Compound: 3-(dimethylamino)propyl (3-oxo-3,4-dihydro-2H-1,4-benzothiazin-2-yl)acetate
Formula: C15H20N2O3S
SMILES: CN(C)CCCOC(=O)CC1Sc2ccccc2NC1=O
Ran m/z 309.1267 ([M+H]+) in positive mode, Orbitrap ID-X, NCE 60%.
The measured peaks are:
Product m/z,relative abundance
58.0650,100
71.0728,2
86.0963,68
104.1068,8
136.0215,23
150.0371,3
164.0164,45
188.0165,7
